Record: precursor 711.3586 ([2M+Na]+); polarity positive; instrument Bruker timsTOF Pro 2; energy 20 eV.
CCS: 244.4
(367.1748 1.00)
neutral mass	344.1848
formula	C18H24N4O3
precursor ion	C36H48N8NaO6+
fragments	367.1748 C18H24N4NaO3+
rdbe	9
